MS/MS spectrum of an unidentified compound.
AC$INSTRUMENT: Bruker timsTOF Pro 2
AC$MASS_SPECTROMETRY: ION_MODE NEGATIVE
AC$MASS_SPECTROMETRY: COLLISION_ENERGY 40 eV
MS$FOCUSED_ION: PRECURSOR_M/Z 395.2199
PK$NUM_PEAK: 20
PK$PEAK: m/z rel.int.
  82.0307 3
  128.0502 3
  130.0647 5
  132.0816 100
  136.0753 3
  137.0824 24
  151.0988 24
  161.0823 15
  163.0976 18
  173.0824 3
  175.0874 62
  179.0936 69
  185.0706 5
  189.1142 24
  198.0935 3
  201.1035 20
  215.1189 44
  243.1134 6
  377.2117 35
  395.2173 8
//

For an [M-H]- ion, the uncharged species has mass 395.2199 + 1.0073 = 396.2272 Da.
We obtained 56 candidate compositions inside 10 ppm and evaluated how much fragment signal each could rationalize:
C21H28N6O2 -0.5 ppm, 100%
C20H32N2O6 +2.9 ppm, 97%
C18H29FN6O3 -3.4 ppm, 100%
C19H33N4O3P -4.7 ppm, 100%
C20H33ClN4O2 -5.1 ppm, 97%
Fragment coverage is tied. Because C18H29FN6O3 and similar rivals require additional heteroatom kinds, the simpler C21H28N6O2 is chosen (-0.5 ppm; RDBE 11).
Candidate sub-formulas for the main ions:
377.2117 C21H25N6O-, loss of water (H2O)
215.1189 C13H15N2O-, loss of C8H12N4O
189.1142 C10H13N4-, loss of C11H14N2O2
179.0936 C8H11N4O-, loss of C13H16N2O
175.0874 C10H11N2O-, loss of C11H16N4O
137.0824 C6H9N4-, loss of C15H18N2O2
132.0816 C9H10N-, loss of C12H17N5O2
Observed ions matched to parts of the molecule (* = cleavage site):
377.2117 *C1CC(CNC(=O)c2cncc3c2CCCC3)N(c2cc(N(C)C)ncn2)C1
215.1189 *CC(*)CNC(=O)c1cncc2c1CCCC2
189.1142 *C1CC(*)N(c2cc(N(C)C)ncn2)C1
179.0936 *C(O)CN(*)c1cc(N(C)C)ncn1
With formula C21H28N6O2, the structure that explains the spectrum is CN(C)c1cc(N2CC(O)CC2CNC(=O)c2cncc3c2CCCC3)ncn1.
